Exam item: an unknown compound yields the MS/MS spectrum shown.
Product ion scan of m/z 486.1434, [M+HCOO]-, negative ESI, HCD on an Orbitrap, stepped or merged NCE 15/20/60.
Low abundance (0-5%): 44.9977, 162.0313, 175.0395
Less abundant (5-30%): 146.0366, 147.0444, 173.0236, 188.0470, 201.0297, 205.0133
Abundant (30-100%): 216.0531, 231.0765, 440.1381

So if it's [M+HCOO]-, the molecule itself is 486.1434 - 44.9982 = 441.1452 Da.
5 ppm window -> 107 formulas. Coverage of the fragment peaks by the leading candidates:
C22H24N3O5P -0.4 ppm, 100%
C17H16F5N9 +0.7 ppm, 100%
C23H24ClN3O4 -0.8 ppm, 100%
Peak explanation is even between C23H24ClN3O4 and C17H16F5N9. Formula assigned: C23H24ClN3O4 (-0.8 ppm, RDBE 13).
Taking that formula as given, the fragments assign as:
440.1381 C23H23ClN3O4-, loss of formic acid from the adduct (CH2O2)
231.0765 C12H11N2O3-, loss of C12H14ClNO3
Here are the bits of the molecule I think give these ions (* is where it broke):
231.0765 *n1nc(-c2ccc(OC)c(OC)c2)ccc1=O
Output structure COc1ccc(-c2ccc(=O)n(CCCC(=O)Nc3cccc(Cl)c3C)n2)cc1OC, formula C23H24ClN3O4.
